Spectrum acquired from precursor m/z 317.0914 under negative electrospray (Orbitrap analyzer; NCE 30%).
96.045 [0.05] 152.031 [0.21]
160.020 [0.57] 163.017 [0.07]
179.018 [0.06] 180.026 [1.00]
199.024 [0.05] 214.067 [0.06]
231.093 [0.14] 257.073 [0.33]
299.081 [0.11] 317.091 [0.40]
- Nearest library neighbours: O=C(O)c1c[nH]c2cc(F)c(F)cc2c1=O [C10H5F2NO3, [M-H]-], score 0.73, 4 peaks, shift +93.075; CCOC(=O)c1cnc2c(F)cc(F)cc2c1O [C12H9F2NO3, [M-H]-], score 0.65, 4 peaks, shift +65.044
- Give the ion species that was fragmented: [M-H]-
- How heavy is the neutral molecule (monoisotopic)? 318.0991
- Neutral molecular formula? C14H14F4N2O2
- Which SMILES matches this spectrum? O=C1CCCC(C(=O)NCc2ccc(F)cc2C(F)(F)F)N1
